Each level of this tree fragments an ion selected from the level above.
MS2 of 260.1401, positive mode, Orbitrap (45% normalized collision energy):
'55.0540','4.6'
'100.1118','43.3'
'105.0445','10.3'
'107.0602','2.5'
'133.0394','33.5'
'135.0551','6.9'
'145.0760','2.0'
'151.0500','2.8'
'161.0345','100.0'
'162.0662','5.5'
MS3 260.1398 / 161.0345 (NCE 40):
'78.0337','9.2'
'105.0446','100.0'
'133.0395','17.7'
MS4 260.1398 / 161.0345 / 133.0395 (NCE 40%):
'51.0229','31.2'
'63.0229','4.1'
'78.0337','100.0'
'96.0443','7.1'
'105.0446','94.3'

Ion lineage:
C14H18N3O2+, minus C6H13N gives C8H5N2O2+, minus CO gives C7H5N2O+
Precursor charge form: [M+H]+. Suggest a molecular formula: C14H17N3O2. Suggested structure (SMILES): O=C1Cc2c(C(=O)N3CCCCCC3)ccnc2N1. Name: 4-(azepane-1-carbonyl)-1H,2H,3H-pyrrolo[2,3-b]pyridin-2-one.
